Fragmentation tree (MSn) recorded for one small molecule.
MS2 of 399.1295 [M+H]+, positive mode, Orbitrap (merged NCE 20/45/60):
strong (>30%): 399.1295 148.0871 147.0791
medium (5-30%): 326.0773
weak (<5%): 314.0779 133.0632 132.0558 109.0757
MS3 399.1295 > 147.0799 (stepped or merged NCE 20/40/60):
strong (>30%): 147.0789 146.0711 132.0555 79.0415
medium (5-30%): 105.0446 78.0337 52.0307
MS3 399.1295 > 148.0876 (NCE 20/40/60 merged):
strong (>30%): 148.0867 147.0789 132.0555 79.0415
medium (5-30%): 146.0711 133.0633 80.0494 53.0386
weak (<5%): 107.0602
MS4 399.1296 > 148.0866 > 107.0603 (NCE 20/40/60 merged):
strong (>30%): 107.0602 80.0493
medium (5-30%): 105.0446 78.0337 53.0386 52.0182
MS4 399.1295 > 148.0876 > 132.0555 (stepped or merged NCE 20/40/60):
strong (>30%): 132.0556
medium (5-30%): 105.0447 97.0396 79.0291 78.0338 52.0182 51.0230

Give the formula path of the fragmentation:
C17H21F2N4O3S+ -(C9H11F2NO3S)-> C8H10N3+ -(C2H3N)-> C6H7N2+
{"formula": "C17H20F2N4O3S", "smiles": "CCC(=O)NCc1nc2c(n1C)CN(S(=O)(=O)c1ccc(F)cc1F)CC2", "name": "N-{[5-(2,4-DIFLUOROBENZENESULFONYL)-3-METHYL-3H,4H,5H,6H,7H-IMIDAZO[4,5-C]PYRIDIN-2-YL]METHYL}PROPANAMIDE"}
